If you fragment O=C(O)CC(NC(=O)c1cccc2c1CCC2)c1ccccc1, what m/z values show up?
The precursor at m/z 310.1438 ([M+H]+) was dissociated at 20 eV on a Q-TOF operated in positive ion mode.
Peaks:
145.0655 100 C10H9O+
162.0921 26 C10H12NO+
250.1236 5 C17H16NO+
107.0497 3
117.0704 3 C9H9+
131.0500 2 C9H7O+
292.1342 2 C19H18NO2+
